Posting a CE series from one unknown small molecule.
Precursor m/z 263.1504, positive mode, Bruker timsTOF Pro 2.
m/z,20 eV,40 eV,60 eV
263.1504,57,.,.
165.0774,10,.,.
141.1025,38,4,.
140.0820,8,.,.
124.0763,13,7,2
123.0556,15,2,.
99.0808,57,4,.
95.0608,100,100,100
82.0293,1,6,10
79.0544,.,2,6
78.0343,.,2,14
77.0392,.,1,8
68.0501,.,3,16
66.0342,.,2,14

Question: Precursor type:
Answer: [M+H]+
Question: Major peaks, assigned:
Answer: 165.0774 C7H9N4O+, 141.1025 C7H13N2O+, 123.0556 C6H7N2O+, 99.0808 C6H11O+, 95.0608 C5H7N2+, 82.0293 C4H4NO+, 78.0343 C5H4N+, 66.0342 C4H4N+
Question: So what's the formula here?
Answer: C13H18N4O2
Question: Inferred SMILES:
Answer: Cc1ccn(Cc2nc(C(C)C3CCCO3)no2)n1
